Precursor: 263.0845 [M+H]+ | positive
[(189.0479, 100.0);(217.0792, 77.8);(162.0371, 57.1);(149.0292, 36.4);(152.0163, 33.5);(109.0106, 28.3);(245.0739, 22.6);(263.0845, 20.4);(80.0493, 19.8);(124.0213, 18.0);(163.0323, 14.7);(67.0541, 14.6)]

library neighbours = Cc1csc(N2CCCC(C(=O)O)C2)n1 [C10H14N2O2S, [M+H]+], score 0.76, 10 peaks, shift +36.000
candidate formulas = C10H18ClF3S (+0.9 ppm), C13H14N2O2S (-1.4 ppm), C11H8F2N6 (-2.4 ppm), C5H16ClFN6OS (-2.5 ppm), C7H17Cl2FN4O (+3.4 ppm); 18 CHNOPSFCl formulas within 5 ppm
formula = C13H14N2O2S
precursor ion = C13H15N2O2S+
groups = carboxylic acid; benzene ring; piperidine; thiazole
smiles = O=C(O)C1CCCN(c2nc3ccccc3s2)C1
instrument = Orbitrap ID-X, MSn scans merged into one pseudo-MS2
collision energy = merged NCE 20/40/45/60
